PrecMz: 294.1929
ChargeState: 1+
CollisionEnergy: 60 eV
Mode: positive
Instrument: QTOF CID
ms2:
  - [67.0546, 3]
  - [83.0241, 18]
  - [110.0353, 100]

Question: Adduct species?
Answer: [M+H]+
Question: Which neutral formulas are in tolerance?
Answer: C14H23N5O2 (+1.5 ppm), C14H31NOS2 (+3.1 ppm), C12H28N3O3P (-4.1 ppm), C9H24ClN9 (+4.4 ppm); 9 CHNOPSFCl formulas within 10 ppm
Question: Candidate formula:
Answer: C14H23N5O2
Question: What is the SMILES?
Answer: COC1CCN(C2CCCC2NC(=O)c2cnn(C)n2)C1
